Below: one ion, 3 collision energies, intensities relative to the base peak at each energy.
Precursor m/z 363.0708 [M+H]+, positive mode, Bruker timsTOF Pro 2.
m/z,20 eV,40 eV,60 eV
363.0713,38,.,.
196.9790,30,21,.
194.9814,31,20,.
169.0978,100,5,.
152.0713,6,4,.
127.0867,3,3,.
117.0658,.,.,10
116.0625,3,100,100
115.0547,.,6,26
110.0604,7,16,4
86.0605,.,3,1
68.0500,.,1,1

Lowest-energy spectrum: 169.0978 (C8H13N2O2+) on top. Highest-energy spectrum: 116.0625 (C9H8+) on top.
Fragments: 194.9814 C9H8Br+; 169.0978 C8H13N2O2+; 116.0625 C9H8+; 115.0547 C9H7+; 110.0604 C6H8NO+
Formula: C17H19BrN2O2
Smiles: Cc1noc(C)c1CCC(=O)NC1CCc2c(Br)cccc21
